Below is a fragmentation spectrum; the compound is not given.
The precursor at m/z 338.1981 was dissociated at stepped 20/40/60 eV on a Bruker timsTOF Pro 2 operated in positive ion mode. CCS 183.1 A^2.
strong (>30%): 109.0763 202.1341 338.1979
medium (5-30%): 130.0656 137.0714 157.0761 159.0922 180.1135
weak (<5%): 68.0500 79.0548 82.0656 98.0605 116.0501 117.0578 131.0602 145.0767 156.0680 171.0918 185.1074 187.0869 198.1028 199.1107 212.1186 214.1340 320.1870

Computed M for [M+H]+: 338.1981 - 1.0073 = 337.1908
Accurate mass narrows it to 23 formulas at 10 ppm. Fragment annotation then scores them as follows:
C19H23N5O +1.7 ppm, 100%
C16H24FN5O2 -1.7 ppm, 98%
C17H28N3O2P -3.2 ppm, 98%
C16H27N5OS -8.3 ppm, 95%
The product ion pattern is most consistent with C19H23N5O (mass error +1.7 ppm, RDBE 11).
With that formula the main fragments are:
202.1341 C12H16N3+, loss of C7H8N2O
180.1135 C9H14N3O+, loss of C10H10N2
159.0922 C10H11N2+, loss of C9H13N3O
157.0761 C10H9N2+, loss of C9H15N3O
137.0714 C7H9N2O+, loss of C12H15N3
130.0656 C9H8N+, loss of C10H16N4O
109.0763 C6H9N2+, loss of C13H15N3O
Interpreted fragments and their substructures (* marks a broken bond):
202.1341 *N1CCN(c2cccc3[nH]ccc23)CC1
137.0714 *C(=O)Cn1nc(C)cc1C
109.0763 *Cn1nc(C)cc1C
Everything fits 2-(3,5-dimethyl-1H-pyrazol-1-yl)-1-[4-(1H-indol-4-yl)piperazin-1-yl]ethan-1-one, C19H23N5O, SMILES Cc1cc(C)n(CC(=O)N2CCN(c3cccc4[nH]ccc34)CC2)n1.
